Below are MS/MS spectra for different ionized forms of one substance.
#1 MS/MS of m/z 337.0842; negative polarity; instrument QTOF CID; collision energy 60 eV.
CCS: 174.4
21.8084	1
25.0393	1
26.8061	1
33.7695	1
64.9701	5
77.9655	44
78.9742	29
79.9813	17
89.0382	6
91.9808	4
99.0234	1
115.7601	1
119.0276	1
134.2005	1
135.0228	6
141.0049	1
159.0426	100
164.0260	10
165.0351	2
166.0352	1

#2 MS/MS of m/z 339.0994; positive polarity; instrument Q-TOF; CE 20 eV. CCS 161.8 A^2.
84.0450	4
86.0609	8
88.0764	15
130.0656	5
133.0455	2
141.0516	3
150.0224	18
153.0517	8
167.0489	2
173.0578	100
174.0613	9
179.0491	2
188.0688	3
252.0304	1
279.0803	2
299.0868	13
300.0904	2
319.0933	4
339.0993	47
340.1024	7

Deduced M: 338.0915 from 337.0842 as [M-H]-, 338.0921 from 339.0994 as [M+H]+.
Question: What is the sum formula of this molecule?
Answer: C13H17F3N2O3S
Question: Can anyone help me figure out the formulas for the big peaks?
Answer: from the [M-H]- precursor, 164.0260 C4H8N2O3S-, 159.0426 C8H6F3-, 79.9813 H2NO2S-, 78.9742 HNO2S-, 77.9655 NO2S-
Question: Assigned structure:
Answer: O=S(=O)(NCCc1ccc(C(F)(F)F)cc1)N1CCOCC1
